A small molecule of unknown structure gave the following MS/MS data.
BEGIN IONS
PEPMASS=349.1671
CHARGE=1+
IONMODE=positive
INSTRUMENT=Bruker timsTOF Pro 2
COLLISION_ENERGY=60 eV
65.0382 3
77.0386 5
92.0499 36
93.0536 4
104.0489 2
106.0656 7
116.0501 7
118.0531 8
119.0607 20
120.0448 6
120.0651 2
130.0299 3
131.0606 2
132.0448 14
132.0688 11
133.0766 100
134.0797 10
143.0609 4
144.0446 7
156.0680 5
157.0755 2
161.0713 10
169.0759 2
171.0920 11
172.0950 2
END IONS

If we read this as [M+H]+, the neutral should be 349.1671 - 1.0073 = 348.1598 Da.
We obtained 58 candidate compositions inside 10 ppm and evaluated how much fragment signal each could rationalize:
C17H21FN4O3 +0.2 ppm, 100%
C20H20N4O2 +3.4 ppm, 100%
C17H24N4O2S -6.2 ppm, 100%
Parsimony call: C20H20N4O2 (+3.4 ppm, RDBE 13) beats C17H21FN4O3, which covers the fragments equally but needs more heteroatom kinds.
Assign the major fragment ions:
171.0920 C11H11N2+, loss of C9H10N2O2
161.0713 C9H9N2O+, loss of C11H12N2O
133.0766 C8H9N2+, loss of C12H12N2O2
132.0688 C8H8N2+, loss of C12H13N2O2
132.0448 C8H6NO+, loss of C12H15N3O
119.0607 C7H7N2+, loss of C13H14N2O2
118.0531 C7H6N2+, loss of C13H15N2O2
116.0501 C8H6N+, loss of C12H15N3O2
92.0499 C6H6N+, loss of C14H15N3O2
Explained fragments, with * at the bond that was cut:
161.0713 *c1nc2ccccc2c(=O)n1C
92.0499 *Nc1ccccc1*
Compound: CC1CN(Cc2nc3ccccc3c(=O)n2C)c2ccccc2NC1=O; Formula: C20H20N4O2
